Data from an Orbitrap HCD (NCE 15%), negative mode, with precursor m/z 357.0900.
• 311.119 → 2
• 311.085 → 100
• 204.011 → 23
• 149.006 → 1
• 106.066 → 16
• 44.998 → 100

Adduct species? [M+HCOO]-
What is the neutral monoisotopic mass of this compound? 312.0932
Formulas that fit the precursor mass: C8H15F2N6O3P (+2.1 ppm), C10H21N2O5PS (+2.9 ppm), C17H16N2O2S (-4.7 ppm), C11H15F3N2O5 (-4.8 ppm); 29 CHNOPSFCl formulas within 5 ppm
Deduce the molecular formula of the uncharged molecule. C17H16N2O2S
What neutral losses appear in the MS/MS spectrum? CH2O2 (formic acid from the adduct) to 311.085
Can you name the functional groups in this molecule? urea, benzene ring, furan, thiophene
What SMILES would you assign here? Cc1ccccc1NC(=O)NCc1cc(-c2ccoc2)cs1
